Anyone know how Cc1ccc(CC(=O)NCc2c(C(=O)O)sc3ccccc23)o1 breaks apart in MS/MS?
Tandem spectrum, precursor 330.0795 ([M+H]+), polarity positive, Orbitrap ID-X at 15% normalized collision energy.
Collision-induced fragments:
**minor, 0-5%** 123.0441 [C7H7O2+], 312.0695 [C17H14NO3S+], 208.0429 [C10H10NO2S+]
**intermediate, 5-30%** 267.0476 [C16H11O2S+], 295.0427 [C17H11O3S+], 95.0492 [C6H7O+], 330.0794 [C17H16NO4S+], 152.0707 [C8H10NO2+]
**dominant, 30-100%** 191.0162 [C10H7O2S+], 190.0323 [C10H8NOS+]
